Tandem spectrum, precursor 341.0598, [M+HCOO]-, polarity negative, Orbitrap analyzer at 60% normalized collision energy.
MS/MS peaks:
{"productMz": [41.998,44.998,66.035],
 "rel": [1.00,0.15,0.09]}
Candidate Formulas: C8H13F5N2O2S (-0.7 ppm), C7H16Cl2F2N4O2 (-0.8 ppm), C10H11F3N2O5 (-1.4 ppm), C11H13ClN6S (+1.7 ppm), C13H10F2N2O4 (+2.5 ppm); 30 CHNOPSFCl formulas within 5 ppm
Formula: C10H11F3N2O5
Fragments: 41.998 CNO-
Diagnostic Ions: 41.998 = cyanate
Groups: alcohol, pyrimidine, trifluoromethyl
Name: Trifluridine
Smiles: O=c1[nH]c(=O)n(C2CC(O)C(CO)O2)cc1C(F)(F)F
